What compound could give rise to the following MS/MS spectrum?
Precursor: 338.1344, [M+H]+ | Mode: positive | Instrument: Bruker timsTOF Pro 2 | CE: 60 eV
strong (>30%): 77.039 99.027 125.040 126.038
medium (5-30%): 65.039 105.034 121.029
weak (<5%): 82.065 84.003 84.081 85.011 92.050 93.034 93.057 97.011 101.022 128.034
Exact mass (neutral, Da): 337.1260. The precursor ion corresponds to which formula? C16H21FN3O2S+. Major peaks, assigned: 126.038 C6H8NS+, 125.040 C7H6FO+, 77.039 C6H5+. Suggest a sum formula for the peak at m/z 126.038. C6H8NS+. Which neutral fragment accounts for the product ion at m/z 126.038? C10H13FN2O2. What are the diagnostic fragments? 77.039 = phenyl. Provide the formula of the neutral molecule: C16H20FN3O2S. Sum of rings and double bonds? 8. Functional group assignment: urea; benzene ring; thiazole; aryl fluoride. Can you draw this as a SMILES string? CCOc1ccc(CNC(=O)NCc2ncc(CC)s2)cc1F.
